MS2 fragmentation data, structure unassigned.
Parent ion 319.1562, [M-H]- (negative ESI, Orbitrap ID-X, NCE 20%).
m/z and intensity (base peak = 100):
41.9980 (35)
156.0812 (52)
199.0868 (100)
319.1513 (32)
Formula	C19H20N4O
Smiles	O=C(NCc1cccc2ccccc12)NC1CCn2nccc2C1
